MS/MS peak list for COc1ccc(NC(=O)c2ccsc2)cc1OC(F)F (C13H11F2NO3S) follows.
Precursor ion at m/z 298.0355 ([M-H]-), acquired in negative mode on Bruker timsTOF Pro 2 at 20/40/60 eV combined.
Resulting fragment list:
high (over 30%): 283.013
mid (5 to 30%): 132.009 / 150.020 / 180.010 / 200.017 / 232.008 / 233.015 / 298.036
low (up to 5%): 76.019 / 152.016 / 160.005 / 176.018 / 190.010 / 204.013 / 240.006 / 282.004
